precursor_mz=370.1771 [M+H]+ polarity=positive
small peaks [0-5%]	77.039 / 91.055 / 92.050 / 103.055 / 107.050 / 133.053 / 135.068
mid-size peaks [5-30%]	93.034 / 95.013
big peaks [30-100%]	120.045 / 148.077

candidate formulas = C20H23N3O4 (+2.6 ppm), C8H23F4N9OS (+4.3 ppm), C17H27N3O4S (-6.5 ppm), C17H25ClFN5O (-9.1 ppm); 64 CHNOPSFCl formulas within 10 ppm
formula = C20H23N3O4
precursor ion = C20H24N3O4+
name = 2-(3,4-dihydro-2H-1,4-benzoxazin-4-yl)-N-[1-(furan-2-carbonyl)piperidin-4-yl]acetamide
smiles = O=C(CN1CCOc2ccccc21)NC1CCN(C(=O)c2ccco2)CC1
instrument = Bruker timsTOF Pro 2
collision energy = 60 eV
ccs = 179.9
